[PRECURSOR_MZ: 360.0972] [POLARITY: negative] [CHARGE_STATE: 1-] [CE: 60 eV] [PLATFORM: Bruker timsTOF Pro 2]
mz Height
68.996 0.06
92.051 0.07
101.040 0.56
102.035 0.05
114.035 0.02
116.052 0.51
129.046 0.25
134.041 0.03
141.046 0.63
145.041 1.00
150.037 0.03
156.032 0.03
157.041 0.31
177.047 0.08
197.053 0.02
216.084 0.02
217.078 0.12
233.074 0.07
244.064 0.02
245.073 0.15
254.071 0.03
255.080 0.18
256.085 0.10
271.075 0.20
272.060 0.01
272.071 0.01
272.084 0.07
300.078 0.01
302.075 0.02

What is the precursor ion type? [M-H]-. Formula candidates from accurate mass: C18H14F3N3O2 (+1.8 ppm), C14H21FN3O3PS (+5.4 ppm), C13H12F5N7 (-8.2 ppm); 104 CHNOPSFCl formulas within 10 ppm. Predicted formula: C18H14F3N3O2. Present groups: amide; benzene ring; indole; trifluoromethyl. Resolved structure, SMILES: C(NC(=O)c1ccccc1NC(=O)c1ccc2cc[nH]c2c1)C(F)(F)F.
